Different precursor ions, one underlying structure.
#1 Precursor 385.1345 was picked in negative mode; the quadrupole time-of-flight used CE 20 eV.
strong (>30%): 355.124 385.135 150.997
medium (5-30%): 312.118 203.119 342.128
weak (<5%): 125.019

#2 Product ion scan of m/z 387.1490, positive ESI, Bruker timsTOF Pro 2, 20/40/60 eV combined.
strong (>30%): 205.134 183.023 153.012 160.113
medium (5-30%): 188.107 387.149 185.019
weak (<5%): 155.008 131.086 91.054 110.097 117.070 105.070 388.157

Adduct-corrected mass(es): 386.1418 from 385.1345 as [M-H]-, 386.1417 from 387.1490 as [M+H]+.
1. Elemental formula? C19H22N4O3S
2. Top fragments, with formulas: from the [M+H]+ precursor, 205.134 C12H17N2O+; 188.107 C12H14NO+; 160.113 C11H14N+; 153.012 C6H5N2OS+
3. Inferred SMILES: O=C(Nc1nc2c(s1)COCC2)N1CCC(C(N)=O)(c2ccccc2)CC1
